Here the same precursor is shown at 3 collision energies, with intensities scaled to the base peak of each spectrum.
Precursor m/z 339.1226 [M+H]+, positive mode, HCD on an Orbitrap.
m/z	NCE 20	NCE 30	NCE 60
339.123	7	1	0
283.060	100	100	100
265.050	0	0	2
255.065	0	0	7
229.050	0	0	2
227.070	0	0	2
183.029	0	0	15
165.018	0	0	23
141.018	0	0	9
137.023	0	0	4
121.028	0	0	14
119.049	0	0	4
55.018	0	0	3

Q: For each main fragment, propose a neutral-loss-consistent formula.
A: 283.060 C16H11O5+
Q: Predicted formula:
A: C20H18O5
Q: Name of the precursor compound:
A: Wighteone
Q: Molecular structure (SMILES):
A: CC(C)=CCc1c(O)cc2occ(-c3ccc(O)cc3)c(=O)c2c1O
Q: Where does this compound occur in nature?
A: Lupinus albus, Erythrina suberosa, Erythrina variegata, Maclura cochinchinensis and 23 more
